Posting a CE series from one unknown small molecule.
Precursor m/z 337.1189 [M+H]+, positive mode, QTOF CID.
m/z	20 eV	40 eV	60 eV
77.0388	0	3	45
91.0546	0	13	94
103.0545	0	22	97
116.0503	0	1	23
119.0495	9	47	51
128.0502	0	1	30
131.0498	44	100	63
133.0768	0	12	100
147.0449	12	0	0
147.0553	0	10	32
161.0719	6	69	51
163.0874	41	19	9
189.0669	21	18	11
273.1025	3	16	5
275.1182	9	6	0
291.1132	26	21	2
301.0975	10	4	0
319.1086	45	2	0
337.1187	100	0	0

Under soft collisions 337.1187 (C19H17N2O4+) leads; under hard collisions 133.0768 (C8H9N2+) leads.
Q: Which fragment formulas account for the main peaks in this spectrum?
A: 319.1086 C19H15N2O3+, 291.1132 C18H15N2O2+, 273.1025 C18H13N2O+, 189.0669 C10H9N2O2+, 163.0874 C9H11N2O+, 161.0719 C9H9N2O+, 147.0553 C8H7N2O+, 147.0449 C9H7O2+
Q: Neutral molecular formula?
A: C19H16N2O4
Q: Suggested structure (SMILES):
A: O=C1CCc2cc(NC(=O)C3Cc4ccccc4C(=O)O3)ccc2N1
